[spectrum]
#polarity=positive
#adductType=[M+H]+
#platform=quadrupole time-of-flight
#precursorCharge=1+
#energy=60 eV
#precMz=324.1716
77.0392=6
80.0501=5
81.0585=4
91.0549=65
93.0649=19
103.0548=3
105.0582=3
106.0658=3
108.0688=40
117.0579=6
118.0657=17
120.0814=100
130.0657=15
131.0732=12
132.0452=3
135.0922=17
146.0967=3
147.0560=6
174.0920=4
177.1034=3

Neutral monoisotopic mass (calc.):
323.1634
What's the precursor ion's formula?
C19H22N3O2+
Key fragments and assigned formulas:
120.0814 C8H10N+; 108.0688 C6H8N2+; 91.0549 C7H7+
Label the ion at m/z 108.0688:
C6H8N2+
Identify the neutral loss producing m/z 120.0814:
C11H12N2O2
Which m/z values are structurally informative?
77.0392 = phenyl
What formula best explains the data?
C19H21N3O2
RDBE:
11
Structural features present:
amide; lactam; aniline nitrogen; benzene ring
Which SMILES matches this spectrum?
CC(=O)Nc1cccc(NC2CCN(c3ccc(C)cc3)C2=O)c1
